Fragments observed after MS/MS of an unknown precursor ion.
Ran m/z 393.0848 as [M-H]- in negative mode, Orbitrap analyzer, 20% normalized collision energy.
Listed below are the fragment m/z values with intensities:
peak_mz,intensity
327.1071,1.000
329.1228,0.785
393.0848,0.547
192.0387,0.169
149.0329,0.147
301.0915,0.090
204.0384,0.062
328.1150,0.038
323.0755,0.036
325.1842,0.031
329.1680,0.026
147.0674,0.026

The [M-H]- assignment implies a neutral mass of 393.0848 + 1.0073 = 394.0921 Da.
formula_candidates=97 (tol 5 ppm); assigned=C14H17F3N4O4S; error=-0.5 ppm; rdbe=7
Observed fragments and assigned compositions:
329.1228 C14H16F3N4O2-, loss of sulfur dioxide (O2S)
327.1071 C14H14F3N4O2-, loss of H2O2S
301.0915 C12H12F3N4O2-, loss of C2H4O2S
192.0387 C6H5F3N3O-, loss of C8H11NO3S
149.0329 C5H4F3N2-, loss of C9H12N2O4S
Taken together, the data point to CNC(=O)C1CCS(=O)(=O)C12CN(C(=O)c1n[nH]c(C(F)(F)F)c1C)C2 (C14H17F3N4O4S).
